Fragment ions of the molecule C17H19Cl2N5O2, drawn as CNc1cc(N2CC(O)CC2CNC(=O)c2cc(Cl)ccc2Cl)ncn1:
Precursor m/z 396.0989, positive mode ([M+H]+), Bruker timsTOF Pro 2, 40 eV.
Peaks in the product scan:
strong (>30%): 207.125 [C10H15N4O+] 189.114 [C10H13N4+] 172.956 [C7H3Cl2O+] 396.101 [C17H20Cl2N5O2+]
medium (5-30%): 167.093 [C7H11N4O+] 125.083 [C5H9N4+] 378.089 [C17H18Cl2N5O+] 145.077 137.083 [C6H9N4+] 163.099 [C8H11N4+] 149.083 [C7H9N4+]
weak (<5%): 123.056 [C6H7N2O+]
CCS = 193.7
